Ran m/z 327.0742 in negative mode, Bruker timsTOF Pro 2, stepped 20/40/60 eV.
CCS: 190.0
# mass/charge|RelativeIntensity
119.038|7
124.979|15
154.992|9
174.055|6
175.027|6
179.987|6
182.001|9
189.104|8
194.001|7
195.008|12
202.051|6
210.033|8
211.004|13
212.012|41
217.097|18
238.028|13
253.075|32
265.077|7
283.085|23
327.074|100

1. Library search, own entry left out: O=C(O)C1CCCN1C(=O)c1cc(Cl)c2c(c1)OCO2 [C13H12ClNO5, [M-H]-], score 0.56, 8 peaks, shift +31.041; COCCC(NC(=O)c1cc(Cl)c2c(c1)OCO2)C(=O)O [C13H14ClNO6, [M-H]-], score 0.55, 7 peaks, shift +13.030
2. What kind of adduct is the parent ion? [M-H]-
3. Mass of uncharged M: 328.0826
4. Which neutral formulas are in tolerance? C9H18Cl2N6O3 (-0.8 ppm), C13H20ClF2O3P (+2.5 ppm), C14H17ClN2O5 (-3.4 ppm), C17H19Cl2FO (+5.4 ppm); 81 CHNOPSFCl formulas within 10 ppm
5. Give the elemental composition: C14H17ClN2O5
6. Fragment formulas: 283.085 C13H16ClN2O3-; 253.075 C12H14ClN2O2-; 217.097 C12H13N2O2-; 212.012 C9H7ClNO3-; 124.979 C6H2ClO-
7. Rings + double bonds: 7
8. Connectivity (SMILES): CN(C)CCN(CC(=O)O)C(=O)c1cc(Cl)c2c(c1)OCO2
